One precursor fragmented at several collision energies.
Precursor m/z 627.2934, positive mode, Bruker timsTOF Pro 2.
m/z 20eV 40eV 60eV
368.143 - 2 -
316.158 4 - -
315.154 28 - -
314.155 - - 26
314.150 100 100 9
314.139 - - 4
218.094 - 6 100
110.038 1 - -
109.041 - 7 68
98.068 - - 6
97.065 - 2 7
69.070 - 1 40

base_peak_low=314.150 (C17H20N3O3+); base_peak_high=218.094 (C11H12N3O2+)
Q: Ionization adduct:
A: [2M+H]+
Q: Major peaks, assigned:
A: 314.150 C17H20N3O3+; 218.094 C11H12N3O2+; 109.041 C5H5N2O+; 69.070 C5H9+
Q: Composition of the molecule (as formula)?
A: C17H19N3O3
Q: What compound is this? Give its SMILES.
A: Cn1cc(C(=O)Nc2ccc(OC(=O)C3CCCC3)cc2)cn1
Q: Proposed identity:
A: 4-(1-methyl-1H-pyrazole-4-amido)phenyl cyclopentanecarboxylate
